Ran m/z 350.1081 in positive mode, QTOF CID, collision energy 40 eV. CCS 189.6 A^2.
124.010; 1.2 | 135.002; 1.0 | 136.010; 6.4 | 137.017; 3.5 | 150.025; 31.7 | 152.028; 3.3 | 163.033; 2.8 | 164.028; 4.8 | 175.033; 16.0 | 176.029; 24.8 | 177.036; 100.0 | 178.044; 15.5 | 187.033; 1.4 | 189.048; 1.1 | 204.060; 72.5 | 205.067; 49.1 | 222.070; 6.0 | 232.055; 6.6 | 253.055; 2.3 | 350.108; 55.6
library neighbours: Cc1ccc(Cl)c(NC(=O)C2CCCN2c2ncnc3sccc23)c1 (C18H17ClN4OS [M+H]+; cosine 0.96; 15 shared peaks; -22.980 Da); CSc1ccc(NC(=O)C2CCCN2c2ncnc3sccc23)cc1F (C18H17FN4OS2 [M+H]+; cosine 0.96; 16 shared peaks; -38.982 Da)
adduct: [M+H]+
formula: C18H15N5OS
precursor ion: C18H16N5OS+
name: N-(4-cyanophenyl)-1-{thieno[2,3-d]pyrimidin-4-yl}pyrrolidine-2-carboxamide
smiles: N#Cc1ccc(NC(=O)C2CCCN2c2ncnc3sccc23)cc1
